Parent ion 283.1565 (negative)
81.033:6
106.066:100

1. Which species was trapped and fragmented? [M-H]-
2. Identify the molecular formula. C16H20N4O
3. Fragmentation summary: 106.066 C7H8N-, 81.033 C3H3N3-
4. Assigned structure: c1c(NC(=O)c2cc[nH]c2C2CC2)cnn1C(C)C1CC1
5. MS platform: Orbitrap ID-X
6. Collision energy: NCE 60%
